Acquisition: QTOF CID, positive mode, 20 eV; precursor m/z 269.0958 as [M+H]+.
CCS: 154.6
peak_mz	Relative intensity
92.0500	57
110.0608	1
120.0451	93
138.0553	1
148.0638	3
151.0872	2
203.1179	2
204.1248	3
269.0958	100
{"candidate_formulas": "C20H12O (-1.1 ppm), C12H16N2O3S (+1.3 ppm), C9H17FN2O4S (-2.9 ppm), C12H13FN2O4 (+9.7 ppm); 29 CHNOPSFCl formulas within 10 ppm", "formula": "C12H16N2O3S", "fragments": "120.0451 C7H6NO+, 92.0500 C6H6N+", "smiles": "Cc1cccc(C(=O)N(C)C2CCS(=O)(=O)C2)n1"}
